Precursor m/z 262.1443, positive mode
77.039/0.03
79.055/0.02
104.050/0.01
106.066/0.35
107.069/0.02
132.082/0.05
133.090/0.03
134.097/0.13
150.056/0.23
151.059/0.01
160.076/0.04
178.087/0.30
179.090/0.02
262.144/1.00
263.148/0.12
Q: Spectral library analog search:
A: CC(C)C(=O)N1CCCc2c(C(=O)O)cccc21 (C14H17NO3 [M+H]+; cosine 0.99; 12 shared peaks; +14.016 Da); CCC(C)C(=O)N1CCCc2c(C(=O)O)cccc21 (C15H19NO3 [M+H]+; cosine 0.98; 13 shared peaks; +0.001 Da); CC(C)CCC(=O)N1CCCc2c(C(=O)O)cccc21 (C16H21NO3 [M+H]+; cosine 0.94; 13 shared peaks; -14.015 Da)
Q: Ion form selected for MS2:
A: [M+H]+
Q: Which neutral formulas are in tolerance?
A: C15H19NO3 (+2.0 ppm), C12H20FNO4 (-2.3 ppm), C10H20ClN5O (+5.3 ppm), C13H16FN5 (-7.5 ppm); 9 CHNOPSFCl formulas within 10 ppm
Q: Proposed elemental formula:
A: C15H19NO3
Q: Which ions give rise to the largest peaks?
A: 178.087 C10H12NO2+; 150.056 C8H8NO2+; 134.097 C9H12N+; 132.082 C9H10N+; 106.066 C7H8N+
Q: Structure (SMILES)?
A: CC(C)CC(=O)N1CCCc2c(C(=O)O)cccc21
Q: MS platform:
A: Bruker timsTOF Pro 2
Q: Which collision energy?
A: 20/40/60 eV combined
Q: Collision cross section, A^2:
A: 160.0
